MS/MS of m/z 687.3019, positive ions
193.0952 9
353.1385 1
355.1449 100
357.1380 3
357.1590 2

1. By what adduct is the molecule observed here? [2M+Na]+
2. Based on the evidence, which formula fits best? C18H24N2O2S
3. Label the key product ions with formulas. 355.1449 C18H24N2NaO2S+; 193.0952 C8H14N2NaO2+
4. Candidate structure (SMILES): CCC(C(=O)NC1CCSc2ccc(C)cc21)N1CCCC1=O
5. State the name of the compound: N-(6-methyl-3,4-dihydro-2H-1-benzothiopyran-4-yl)-2-(2-oxopyrrolidin-1-yl)butanamide
6. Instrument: Bruker timsTOF Pro 2
7. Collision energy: 60 eV
8. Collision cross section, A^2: 258.5
